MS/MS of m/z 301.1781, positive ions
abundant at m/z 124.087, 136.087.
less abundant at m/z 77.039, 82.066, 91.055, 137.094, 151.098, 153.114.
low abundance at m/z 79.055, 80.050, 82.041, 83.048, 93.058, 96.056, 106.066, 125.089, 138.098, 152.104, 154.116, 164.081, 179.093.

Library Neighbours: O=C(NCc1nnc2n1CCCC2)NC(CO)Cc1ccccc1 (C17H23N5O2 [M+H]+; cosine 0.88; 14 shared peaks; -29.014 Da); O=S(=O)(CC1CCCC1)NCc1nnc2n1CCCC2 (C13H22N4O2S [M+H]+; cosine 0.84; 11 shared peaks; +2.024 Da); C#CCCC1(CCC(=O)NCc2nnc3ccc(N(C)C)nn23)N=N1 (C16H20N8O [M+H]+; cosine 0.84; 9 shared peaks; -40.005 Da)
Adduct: [M+H]+
Candidate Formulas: C14H24F4O2 (-1.4 ppm), C15H20N6O (+3.2 ppm), C10H26FN4O3P (-6.1 ppm), C12H26F2N2O2S (+8.4 ppm), C14H27F3OS (-8.8 ppm); 22 CHNOPSFCl formulas within 10 ppm
Formula: C15H20N6O
Name: 3-[3-(but-3-yn-1-yl)-3H-diazirin-3-yl]-N-({5H,6H,7H,8H-[1,2,4]triazolo[4,3-a]pyridin-3-yl}methyl)propanamide
Smiles: C#CCCC1(CCC(=O)NCc2nnc3n2CCCC3)N=N1
Instrument: Bruker timsTOF Pro 2
Collision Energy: 40 eV
Ccs: 167.9
